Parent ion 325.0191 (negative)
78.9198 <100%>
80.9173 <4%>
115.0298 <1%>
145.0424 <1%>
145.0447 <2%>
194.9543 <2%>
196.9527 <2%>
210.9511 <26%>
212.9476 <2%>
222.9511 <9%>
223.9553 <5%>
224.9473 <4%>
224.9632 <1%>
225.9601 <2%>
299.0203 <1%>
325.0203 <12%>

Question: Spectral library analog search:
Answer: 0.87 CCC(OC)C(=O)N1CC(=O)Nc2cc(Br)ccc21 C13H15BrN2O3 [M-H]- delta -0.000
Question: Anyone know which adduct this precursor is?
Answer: [M-H]-
Question: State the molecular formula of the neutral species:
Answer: C13H15BrN2O3
Question: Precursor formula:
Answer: C13H14BrN2O3-
Question: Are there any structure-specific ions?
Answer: 78.9198 = bromide
Question: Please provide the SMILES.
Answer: CCC(OC)C(=O)N1CC(=O)Nc2ccc(Br)cc21
Question: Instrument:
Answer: Bruker timsTOF Pro 2
Question: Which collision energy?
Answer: 40 eV
Question: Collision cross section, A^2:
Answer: 165.0
